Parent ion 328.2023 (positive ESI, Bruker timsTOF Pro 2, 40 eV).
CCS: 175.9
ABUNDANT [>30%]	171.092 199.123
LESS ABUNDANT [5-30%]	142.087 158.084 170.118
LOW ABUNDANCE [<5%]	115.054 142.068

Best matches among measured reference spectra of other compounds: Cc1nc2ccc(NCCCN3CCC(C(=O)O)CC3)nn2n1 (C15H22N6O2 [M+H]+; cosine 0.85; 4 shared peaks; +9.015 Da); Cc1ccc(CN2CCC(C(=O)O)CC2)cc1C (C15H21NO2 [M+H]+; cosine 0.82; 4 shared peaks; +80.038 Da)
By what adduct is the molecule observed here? [M+H]+
Which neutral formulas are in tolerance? C19H25N3O2 (+1.1 ppm), C14H26ClN7 (+3.7 ppm), C18H30ClNO2 (-4.5 ppm), C14H31FNO4P (-7.5 ppm); 27 CHNOPSFCl formulas within 10 ppm
Molecular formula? C19H25N3O2
Top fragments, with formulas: 199.123 C13H15N2+; 171.092 C11H11N2+; 170.118 C9H16NO2+; 158.084 C10H10N2+; 142.087 C7H12NO2+
Predicted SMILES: Cc1cc(NCCCN2CCC(C(=O)O)CC2)nc2ccccc12
